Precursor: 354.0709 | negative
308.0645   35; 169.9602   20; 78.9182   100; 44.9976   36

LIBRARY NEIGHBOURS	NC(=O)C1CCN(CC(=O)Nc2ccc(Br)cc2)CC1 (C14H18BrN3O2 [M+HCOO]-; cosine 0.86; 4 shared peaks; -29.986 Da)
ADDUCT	[M+HCOO]-
NEUTRAL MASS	309.0728
FORMULA	C15H20BrNO
FRAGMENTS	308.0645 C15H19BrNO-, 78.9182 Br-
NEUTRAL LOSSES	CH2O2 (formic acid from the adduct) to 308.0645
DIAGNOSTIC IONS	78.9182 = bromide
GROUPS	amide, benzene ring, aryl bromide
SMILES	O=C(CCC1CCCCC1)Nc1cccc(Br)c1
INSTRUMENT	Orbitrap ID-X
COLLISION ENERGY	NCE 60%
